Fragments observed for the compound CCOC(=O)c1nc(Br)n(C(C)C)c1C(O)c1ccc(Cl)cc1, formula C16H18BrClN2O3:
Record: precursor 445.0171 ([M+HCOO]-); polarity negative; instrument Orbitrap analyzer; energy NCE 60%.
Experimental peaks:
strong (>30%): 44.9976
medium (5-30%): 214.9826 213.9799 41.9979
weak (<5%): 334.0339 216.9601 117.0449
